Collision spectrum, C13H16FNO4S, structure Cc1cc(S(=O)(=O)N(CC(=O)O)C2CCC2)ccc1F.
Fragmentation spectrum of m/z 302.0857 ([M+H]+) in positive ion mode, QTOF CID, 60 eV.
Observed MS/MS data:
(137.0508 2) (C4H11NO2S+) | (109.0454 100) (C7H6F+) | (89.0389 5) (C7H5+) | (83.0297 33)
CCS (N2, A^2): 168.4
